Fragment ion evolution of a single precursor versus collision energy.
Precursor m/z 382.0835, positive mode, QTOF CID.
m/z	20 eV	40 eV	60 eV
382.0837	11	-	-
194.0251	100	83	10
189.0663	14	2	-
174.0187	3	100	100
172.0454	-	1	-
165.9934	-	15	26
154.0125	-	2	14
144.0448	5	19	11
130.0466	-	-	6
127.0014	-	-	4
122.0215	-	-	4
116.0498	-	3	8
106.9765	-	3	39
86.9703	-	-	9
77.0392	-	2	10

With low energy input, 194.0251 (C7H7F3NS+) is the prominent product ion; with high energy input, 174.0187 (C7H6F2NS+) is.
{"adduct": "[M+H]+", "formula": "C17H14F3N3O2S", "name": "3-phenyl-N-{1-[4-(trifluoromethyl)-1,3-thiazol-2-yl]propyl}-1,2-oxazole-5-carboxamide", "smiles": "c1c(-c2ccccc2)noc1C(=O)NC(CC)c1nc(C(F)(F)F)cs1"}
